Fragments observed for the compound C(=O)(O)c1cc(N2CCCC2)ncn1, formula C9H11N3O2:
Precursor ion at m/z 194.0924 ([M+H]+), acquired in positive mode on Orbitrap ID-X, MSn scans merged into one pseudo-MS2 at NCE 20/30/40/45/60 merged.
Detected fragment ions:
<m_z>121.0758 194.0921 52.0181 79.0289 55.0541 67.0289 166.0973 94.0650</m_z>
<height>100 85 60 58 20 11 8 7</height>
